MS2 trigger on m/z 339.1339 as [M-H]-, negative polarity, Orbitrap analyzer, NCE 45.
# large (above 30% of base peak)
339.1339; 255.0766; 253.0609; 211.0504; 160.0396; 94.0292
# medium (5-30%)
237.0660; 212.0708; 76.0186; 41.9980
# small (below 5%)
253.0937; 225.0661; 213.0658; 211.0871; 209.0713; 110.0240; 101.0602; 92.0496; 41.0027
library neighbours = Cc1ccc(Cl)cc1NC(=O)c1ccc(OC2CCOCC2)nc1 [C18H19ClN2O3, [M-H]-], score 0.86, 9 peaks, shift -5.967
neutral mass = 340.1423
formula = C19H20N2O4
smiles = c1nc(OC2CCOCC2)ccc1C(=O)Nc1cccc(C(C)=O)c1
